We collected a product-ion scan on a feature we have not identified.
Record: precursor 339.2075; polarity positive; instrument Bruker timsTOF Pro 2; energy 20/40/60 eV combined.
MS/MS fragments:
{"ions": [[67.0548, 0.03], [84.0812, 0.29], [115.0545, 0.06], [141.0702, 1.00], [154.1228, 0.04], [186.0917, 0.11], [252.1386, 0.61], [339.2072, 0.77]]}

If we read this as [M+H]+, the neutral should be 339.2075 - 1.0073 = 338.2002 Da.
Exam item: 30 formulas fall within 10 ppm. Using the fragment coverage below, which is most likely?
C14H26N8S +0.3 ppm, 63%
C12H28FN6O2P +2.0 ppm, 91%
C21H26N2O2 +2.4 ppm, 99%
C14H23FN8O +6.9 ppm, 99%
C16H24F2N6 -8.4 ppm, 63%
Rather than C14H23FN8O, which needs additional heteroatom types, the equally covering C21H26N2O2 is selected (+2.4 ppm, RDBE 10).
Taking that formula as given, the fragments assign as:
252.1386 C17H18NO+, loss of C4H9NO
186.0917 C12H12NO+, loss of C9H15NO
154.1228 C9H16NO+, loss of C12H11NO
141.0702 C11H9+, loss of C10H18N2O2
84.0812 C5H10N+, loss of C16H17NO2
Rough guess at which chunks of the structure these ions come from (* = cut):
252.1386 *C1CCCC1NC(=O)Cc1cccc2ccccc12
186.0917 *NC(=O)Cc1cccc2ccccc12
154.1228 *C1CCCC1N1CCC(O)C1
141.0702 *Cc1cccc2ccccc12
Verdict: O=C(Cc1cccc2ccccc12)NC1CCCC1N1CCC(O)C1 (formula C21H26N2O2).
